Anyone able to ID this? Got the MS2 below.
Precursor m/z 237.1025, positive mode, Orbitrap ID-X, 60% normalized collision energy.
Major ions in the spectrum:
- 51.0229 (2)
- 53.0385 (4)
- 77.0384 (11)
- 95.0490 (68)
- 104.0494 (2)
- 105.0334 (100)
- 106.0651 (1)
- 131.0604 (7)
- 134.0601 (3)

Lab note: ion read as [M+H]+, so M = 237.1025 - 1.0073 = 236.0952 Da.
5 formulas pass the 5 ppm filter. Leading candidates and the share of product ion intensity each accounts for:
C7H14ClFN6 -0.1 ppm, 8%
C15H12N2O +1.1 ppm, 100%
C12H13FN2O2 -3.7 ppm, 100%
C7H16N4O3S +3.9 ppm, 37%
Tied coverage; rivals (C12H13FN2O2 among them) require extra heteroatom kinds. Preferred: C15H12N2O, +1.1 ppm, RDBE 11.
With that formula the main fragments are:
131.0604 C8H7N2+, loss of C7H6O
105.0334 C7H5O+, loss of C8H8N2; benzoyl
77.0384 C6H5+, loss of C9H8N2O; phenyl
Fragment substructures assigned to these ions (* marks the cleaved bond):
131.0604 *Nc1ccc2[nH]ccc2c1
105.0334 *C(=O)c1ccccc1
77.0384 *c1ccccc1
Class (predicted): Indoles
Here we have N-(1H-indol-5-yl)benzamide, C15H12N2O, whose SMILES is O=C(Nc1ccc2[nH]ccc2c1)c1ccccc1.
